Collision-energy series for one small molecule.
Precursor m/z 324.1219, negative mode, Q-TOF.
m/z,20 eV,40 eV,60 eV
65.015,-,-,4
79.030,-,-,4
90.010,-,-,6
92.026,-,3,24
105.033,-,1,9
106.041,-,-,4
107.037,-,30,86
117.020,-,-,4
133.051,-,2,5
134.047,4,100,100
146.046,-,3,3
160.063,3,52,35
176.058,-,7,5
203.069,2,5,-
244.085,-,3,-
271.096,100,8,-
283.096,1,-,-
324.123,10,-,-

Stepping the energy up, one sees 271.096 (C12H11N6O2-) lose its lead to 134.047 (C5H4N5-).
- Ionized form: [M-H]-
- Major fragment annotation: 271.096 C12H11N6O2-; 160.063 C7H6N5-; 134.047 C5H4N5-
- So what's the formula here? C15H15N7O2
- Elucidated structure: N#CCCn1ncc2c(NCCNC(=O)c3ccco3)ncnc21
